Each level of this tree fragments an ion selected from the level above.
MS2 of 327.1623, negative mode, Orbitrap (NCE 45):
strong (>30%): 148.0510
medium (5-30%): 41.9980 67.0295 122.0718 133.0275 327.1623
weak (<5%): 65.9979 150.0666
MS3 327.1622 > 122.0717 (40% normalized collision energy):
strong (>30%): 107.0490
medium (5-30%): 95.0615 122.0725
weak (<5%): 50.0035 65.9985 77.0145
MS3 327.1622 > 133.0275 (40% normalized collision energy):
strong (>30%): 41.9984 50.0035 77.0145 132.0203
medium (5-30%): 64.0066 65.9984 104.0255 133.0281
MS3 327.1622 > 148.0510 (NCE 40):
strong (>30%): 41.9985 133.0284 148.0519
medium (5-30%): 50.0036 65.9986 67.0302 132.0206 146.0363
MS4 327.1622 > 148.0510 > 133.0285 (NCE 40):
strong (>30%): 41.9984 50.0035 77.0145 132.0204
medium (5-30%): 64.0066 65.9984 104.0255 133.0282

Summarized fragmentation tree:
C18H20FN4O- -(C12H12FNO)-> C6H8N3-
C18H20FN4O- -(C12H17FN)-> C6H3N3O-
C18H20FN4O- -(C11H14FN)-> C7H6N3O- -(CH3)-> C6H3N3O-
1. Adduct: [M-H]-
2. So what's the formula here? C18H21FN4O
3. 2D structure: CCc1ncc(NC(=O)N2CCC(Cc3ccc(F)cc3)C2)cn1
